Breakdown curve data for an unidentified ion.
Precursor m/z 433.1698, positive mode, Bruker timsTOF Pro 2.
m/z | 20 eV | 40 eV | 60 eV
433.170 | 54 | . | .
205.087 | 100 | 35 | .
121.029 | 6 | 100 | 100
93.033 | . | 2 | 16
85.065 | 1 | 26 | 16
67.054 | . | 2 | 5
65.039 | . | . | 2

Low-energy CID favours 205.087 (C12H13O3+), whereas high-energy CID favours 121.029 (C7H5O2+).
1. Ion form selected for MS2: [M+H]+
2. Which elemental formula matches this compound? C23H26ClFN2O3
3. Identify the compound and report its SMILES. O=C(c1ccc(OCC2CCCO2)cc1)N1CCN(Cc2c(F)cccc2Cl)CC1
4. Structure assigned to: 1-[(2-chloro-6-fluorophenyl)methyl]-4-{4-[(oxolan-2-yl)methoxy]benzoyl}piperazine
